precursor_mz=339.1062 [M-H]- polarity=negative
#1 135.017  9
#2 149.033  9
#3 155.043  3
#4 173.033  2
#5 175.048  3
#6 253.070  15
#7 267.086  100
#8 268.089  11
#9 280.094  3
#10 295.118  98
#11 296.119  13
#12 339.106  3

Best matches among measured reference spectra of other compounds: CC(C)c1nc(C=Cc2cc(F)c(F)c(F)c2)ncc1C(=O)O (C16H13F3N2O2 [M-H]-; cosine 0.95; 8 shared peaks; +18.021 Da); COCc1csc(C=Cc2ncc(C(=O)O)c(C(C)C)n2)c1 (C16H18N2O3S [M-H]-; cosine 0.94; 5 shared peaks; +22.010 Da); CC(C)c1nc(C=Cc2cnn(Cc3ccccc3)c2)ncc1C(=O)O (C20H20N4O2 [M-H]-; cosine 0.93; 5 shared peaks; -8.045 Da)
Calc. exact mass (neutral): 340.1147
Which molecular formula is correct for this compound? C15H15F3N4O2
Assigned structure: CC(C)c1nc(C=Cc2cc(C(F)(F)F)nn2C)ncc1C(=O)O
Proposed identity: 2-{2-[1-methyl-3-(trifluoromethyl)-1H-pyrazol-5-yl]ethenyl}-4-(propan-2-yl)pyrimidine-5-carboxylic acid
MS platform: Bruker timsTOF Pro 2
Which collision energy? stepped 20/40/60 eV
CCS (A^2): 198.7
